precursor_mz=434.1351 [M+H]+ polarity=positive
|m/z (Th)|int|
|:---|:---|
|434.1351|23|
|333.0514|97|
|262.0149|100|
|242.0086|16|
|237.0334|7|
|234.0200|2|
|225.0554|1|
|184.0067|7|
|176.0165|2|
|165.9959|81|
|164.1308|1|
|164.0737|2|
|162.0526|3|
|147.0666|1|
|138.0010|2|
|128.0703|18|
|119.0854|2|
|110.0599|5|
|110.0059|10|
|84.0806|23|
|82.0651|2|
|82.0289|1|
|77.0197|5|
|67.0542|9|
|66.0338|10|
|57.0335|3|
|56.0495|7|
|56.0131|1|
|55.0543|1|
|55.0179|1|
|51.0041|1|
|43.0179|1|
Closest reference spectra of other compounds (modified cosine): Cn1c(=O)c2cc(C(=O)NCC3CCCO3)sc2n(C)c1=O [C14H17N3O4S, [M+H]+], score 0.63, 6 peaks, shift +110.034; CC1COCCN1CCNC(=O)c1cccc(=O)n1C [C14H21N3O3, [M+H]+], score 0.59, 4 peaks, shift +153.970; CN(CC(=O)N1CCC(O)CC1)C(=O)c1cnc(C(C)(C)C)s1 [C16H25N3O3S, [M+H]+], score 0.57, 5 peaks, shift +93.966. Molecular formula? C18H22F3N3O4S. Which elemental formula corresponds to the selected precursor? C18H23F3N3O4S+. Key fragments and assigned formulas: 333.0514 C13H12F3N2O3S+; 262.0149 C10H7F3NO2S+; 128.0703 C6H10NO2+; 110.0599 C6H8NO+; 84.0806 C5H10N+; 67.0542 C5H7+; 66.0338 C4H4N+; 56.0495 C3H6N+. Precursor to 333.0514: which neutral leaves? C5H11NO. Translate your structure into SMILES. O=C(c1sc2c(c1C)c(=O)n(CC)c(=O)n2CCC(F)(F)F)N1CCC(O)CC1. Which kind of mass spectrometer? Orbitrap ID-X, MSn scans merged into one pseudo-MS2. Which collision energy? NCE 20/30/40/60 merged.
